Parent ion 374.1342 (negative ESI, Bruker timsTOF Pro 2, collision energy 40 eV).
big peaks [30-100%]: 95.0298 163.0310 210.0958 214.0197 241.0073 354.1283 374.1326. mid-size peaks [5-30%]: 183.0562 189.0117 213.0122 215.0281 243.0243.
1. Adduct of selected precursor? [M-H]-
2. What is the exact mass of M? 375.1417
3. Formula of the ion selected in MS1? C19H21FN3O2S-
4. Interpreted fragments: 354.1283 C19H20N3O2S-; 241.0073 C12H5N2O2S-; 215.0281 C11H7N2OS-; 214.0197 C11H6N2OS-; 95.0298 C6H4F-
5. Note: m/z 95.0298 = C6H4F-
6. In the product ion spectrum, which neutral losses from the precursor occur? FH (hydrogen fluoride) to 354.1283
7. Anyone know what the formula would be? C19H22FN3O2S
8. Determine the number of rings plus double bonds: 10
9. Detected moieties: amide, benzene ring, thiazole, aryl fluoride, long alkyl chain
10. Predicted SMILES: O=C(Nc1nc(CC(=O)N2CCCCCCC2)cs1)c1ccccc1F
